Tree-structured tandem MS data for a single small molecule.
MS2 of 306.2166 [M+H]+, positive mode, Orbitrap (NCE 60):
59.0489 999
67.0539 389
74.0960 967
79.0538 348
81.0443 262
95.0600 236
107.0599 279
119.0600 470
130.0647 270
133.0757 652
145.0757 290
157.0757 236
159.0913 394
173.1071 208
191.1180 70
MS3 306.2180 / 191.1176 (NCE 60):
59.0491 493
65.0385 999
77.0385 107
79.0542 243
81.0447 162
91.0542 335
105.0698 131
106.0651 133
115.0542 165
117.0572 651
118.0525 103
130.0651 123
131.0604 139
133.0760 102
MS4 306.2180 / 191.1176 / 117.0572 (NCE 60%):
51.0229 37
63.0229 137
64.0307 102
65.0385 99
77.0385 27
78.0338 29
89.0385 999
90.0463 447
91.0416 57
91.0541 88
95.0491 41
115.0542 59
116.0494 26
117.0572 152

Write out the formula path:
C17H28N3O2+, minus C6H13NO gives C11H15N2O+, minus C3H8NO gives C8H7N+
Formula: C17H27N3O2
Structure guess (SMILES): C1CC2CC1(c1ccnn1CCOC)C2C(=O)N(CC)CC
